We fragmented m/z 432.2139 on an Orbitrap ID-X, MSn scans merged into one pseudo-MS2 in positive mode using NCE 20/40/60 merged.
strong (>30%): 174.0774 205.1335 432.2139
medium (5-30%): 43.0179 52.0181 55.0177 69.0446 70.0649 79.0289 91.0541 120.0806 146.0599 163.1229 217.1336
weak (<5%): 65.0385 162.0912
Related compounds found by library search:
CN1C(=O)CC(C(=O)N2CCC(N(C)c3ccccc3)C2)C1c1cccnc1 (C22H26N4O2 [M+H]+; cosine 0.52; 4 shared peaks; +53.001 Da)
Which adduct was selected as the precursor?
[M+H]+
Empirical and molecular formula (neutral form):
C23H25N7O2
Enter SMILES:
CC(=O)c1ccc(N2CCN(C(=O)C3CN(c4cc(-n5cccn5)ncn4)C3)CC2)cc1
